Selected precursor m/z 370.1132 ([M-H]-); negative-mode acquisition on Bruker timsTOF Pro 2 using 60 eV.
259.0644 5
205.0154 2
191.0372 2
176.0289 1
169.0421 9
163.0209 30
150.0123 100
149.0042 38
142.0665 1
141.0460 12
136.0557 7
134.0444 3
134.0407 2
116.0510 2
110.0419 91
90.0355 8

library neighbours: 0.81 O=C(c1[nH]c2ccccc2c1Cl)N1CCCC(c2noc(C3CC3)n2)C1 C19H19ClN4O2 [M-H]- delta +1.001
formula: C20H19ClFN3O
smiles: O=C(c1[nH]c2ccccc2c1Cl)N1CCC(Nc2ccc(F)cc2)CC1
